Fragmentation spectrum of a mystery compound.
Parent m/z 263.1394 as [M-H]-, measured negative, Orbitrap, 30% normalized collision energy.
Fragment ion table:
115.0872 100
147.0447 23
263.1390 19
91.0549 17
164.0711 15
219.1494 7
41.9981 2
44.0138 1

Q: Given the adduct [M-H]-, what is the neutral mass? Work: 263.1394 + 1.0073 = 264.1467 Da.
The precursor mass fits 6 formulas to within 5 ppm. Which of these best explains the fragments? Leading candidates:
C9H21ClN6O +0.5 ppm, 85%
C8H21N6O2P +1.2 ppm, 96%
C14H20N2O3 -2.7 ppm, 100%
C7H17FN8O2 +3.1 ppm, 96%
C14H20N2O3 (-2.7 ppm, RDBE 6) gives the best fit to the product ions.
Fragment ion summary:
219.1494 C13H19N2O-, loss of carbon dioxide (CO2)
164.0711 C9H10NO2-, loss of C5H9NO
147.0447 C9H7O2-, loss of C5H12N2O
115.0872 C5H11N2O-, loss of C9H8O2
91.0549 C7H7-, loss of C7H12N2O3
Give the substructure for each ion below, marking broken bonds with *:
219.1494 *C(Cc1ccccc1)NC(=O)C(N)C(C)C
164.0711 *NC(Cc1ccccc1)C(=O)O
147.0447 *C(Cc1ccccc1)C(=O)O
115.0872 *NC(=O)C(N)C(C)C
Compound: H-val-phe-oh. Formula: C14H20N2O3. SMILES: CC(C)C(N)C(=O)NC(Cc1ccccc1)C(=O)O.
So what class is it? Organic acids and derivatives > Carboxylic acids and derivatives > Amino acids, peptides, and analogues
